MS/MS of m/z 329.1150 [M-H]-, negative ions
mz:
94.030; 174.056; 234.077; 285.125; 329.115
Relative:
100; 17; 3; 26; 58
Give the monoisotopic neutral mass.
330.1216
Molecular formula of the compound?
C17H18N2O5
Assigned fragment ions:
285.125 C16H17N2O3-, 174.056 C10H8NO2-, 94.030 C5H4NO-
Best-matching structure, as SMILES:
C(=O)(c1ccc(Cn2ccccc2=O)o1)N1CCCC(C(=O)O)C1
Instrument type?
Bruker timsTOF Pro 2
Collision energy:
stepped 20/40/60 eV
CCS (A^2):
175.9
